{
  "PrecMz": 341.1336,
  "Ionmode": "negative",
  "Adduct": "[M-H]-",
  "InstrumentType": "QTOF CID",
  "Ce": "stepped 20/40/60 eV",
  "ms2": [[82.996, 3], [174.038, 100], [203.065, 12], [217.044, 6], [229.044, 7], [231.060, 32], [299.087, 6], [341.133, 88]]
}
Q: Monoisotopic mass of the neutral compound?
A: 342.1402
Q: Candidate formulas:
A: C27H18 (+0.1 ppm), C19H22N2O2S (+2.0 ppm), C14H17F3N6O (-2.1 ppm), C18H27ClO2S (-3.4 ppm); 66 CHNOPSFCl formulas within 10 ppm
Q: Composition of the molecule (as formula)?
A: C19H22N2O2S
Q: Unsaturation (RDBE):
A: 10
Q: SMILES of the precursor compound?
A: c1(C)nc(-c2cccs2)ccc1C(=O)NCC(O)(C1CC1)C1CC1
Q: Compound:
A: N-(2,2-dicyclopropyl-2-hydroxyethyl)-2-methyl-6-(thiophen-2-yl)pyridine-3-carboxamide
